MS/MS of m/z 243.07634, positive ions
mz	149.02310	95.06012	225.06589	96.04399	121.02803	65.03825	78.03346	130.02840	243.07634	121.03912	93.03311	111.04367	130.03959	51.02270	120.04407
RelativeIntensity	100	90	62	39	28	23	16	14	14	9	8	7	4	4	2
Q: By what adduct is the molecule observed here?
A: [M+H]+
Q: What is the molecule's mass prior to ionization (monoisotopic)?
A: 242.0691
Q: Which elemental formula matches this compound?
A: C13H10N2O3
Q: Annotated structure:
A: O=C(O)c1ccccc1C(=O)Nc1ccccn1
Q: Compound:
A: 2-[(pyridin-2-yl)carbamoyl]benzoic acid
Q: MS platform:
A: Orbitrap ID-X
Q: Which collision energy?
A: merged NCE 20/30/60
